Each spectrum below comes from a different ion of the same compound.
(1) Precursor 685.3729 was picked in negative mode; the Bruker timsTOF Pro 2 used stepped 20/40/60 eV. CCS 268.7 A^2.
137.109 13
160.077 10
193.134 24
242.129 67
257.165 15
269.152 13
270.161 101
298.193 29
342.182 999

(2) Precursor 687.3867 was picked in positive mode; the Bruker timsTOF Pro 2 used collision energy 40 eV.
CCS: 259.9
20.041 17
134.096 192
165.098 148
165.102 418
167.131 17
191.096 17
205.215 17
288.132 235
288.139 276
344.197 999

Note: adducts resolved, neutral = 343.1901 from 685.3729 as [2M-H]-, 343.1897 from 687.3867 as [2M+H]+.
{"formula": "C19H25N3O3", "fragments": "from the [2M+H]+ precursor, 344.197 C19H26N3O3+, 288.132 C15H18N3O3+, 165.102 C9H13N2O+, 134.096 C9H12N+", "name": "2-[N-benzyl-1-(1-tert-butyl-3-methyl-1H-pyrazol-4-yl)formamido]propanoic acid", "smiles": "Cc1nn(C(C)(C)C)cc1C(=O)N(Cc1ccccc1)C(C)C(=O)O"}
